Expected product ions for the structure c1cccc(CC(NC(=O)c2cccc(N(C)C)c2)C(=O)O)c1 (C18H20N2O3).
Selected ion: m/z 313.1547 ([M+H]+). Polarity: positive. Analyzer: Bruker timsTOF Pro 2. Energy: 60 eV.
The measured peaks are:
m/z 77.039, 41%; 79.055, 34%; 91.055, 17%; 103.054, 5%; 104.050, 10%; 105.057, 20%; 106.065, 100%; 118.066, 4%; 120.081, 18%; 121.089, 37%; 134.061, 38%; 147.045, 4%; 149.072, 17%; 150.056, 4%; 150.078, 10%; 151.063, 4%
